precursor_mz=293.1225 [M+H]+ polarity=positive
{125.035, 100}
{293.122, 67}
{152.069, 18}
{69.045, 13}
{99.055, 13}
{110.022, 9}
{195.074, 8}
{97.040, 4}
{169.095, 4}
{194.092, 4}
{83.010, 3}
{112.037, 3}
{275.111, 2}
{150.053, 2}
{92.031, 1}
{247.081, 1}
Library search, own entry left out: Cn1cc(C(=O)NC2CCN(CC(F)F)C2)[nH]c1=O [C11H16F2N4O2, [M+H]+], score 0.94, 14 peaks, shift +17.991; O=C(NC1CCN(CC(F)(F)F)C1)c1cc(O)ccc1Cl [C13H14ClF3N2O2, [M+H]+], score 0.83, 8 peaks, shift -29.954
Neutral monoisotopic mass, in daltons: 292.1147
Which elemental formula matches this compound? C11H15F3N4O2
Major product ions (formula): 152.069 C6H9F3N+, 125.035 C5H5N2O2+, 69.045 C3H5N2+
What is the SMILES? Cn1cc(C(=O)NC2CCN(CC(F)(F)F)C2)[nH]c1=O
Which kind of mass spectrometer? Bruker timsTOF Pro 2
Which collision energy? stepped 20/40/60 eV
Collision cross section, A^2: 159.2
